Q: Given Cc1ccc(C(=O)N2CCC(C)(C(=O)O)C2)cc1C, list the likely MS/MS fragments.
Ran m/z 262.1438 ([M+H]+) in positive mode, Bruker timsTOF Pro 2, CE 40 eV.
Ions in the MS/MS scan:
```
(133.0652,100) "C9H9O+"
(105.0703,79) "C8H9+"
(103.0545,8) "C8H7+"
(79.0542,11) "C6H7+"
(77.0384,7) "C6H5+"
```
Collision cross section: 161.7
